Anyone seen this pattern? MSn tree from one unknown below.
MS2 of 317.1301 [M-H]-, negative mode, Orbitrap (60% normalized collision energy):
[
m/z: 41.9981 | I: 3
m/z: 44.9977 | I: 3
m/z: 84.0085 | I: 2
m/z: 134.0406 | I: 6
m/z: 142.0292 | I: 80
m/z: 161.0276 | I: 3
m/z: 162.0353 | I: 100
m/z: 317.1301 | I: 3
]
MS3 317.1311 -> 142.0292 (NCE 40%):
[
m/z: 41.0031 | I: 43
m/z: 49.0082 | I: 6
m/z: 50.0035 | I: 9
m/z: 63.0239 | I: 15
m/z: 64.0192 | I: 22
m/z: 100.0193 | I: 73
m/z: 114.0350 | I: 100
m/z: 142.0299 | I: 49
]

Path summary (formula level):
C17H18FN2O3- -(C8H14FNO2)-> C9H4NO-
{"formula": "C17H19FN2O3", "smiles": "CCC1(C)COCCN1C(=O)c1cc(=O)[nH]c2ccc(F)cc12"}
